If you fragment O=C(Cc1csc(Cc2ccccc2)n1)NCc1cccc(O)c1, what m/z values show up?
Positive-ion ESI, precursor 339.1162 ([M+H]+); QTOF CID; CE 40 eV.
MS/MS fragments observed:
-----
70.9950/5
77.0387/11
79.0542/4
91.0543/15
107.0494/100
138.0012/4
144.0576/3
188.0535/51
190.0518/3
216.0483/8
294.0944/2
-----
CCS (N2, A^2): 186.1
